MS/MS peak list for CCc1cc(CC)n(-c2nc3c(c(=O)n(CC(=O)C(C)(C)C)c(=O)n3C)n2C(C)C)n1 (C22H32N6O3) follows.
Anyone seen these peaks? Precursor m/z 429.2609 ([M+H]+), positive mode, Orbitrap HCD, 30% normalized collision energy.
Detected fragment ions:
289.141 21
301.141 100
319.151 35
343.187 17
369.203 82
387.214 37
411.249 5
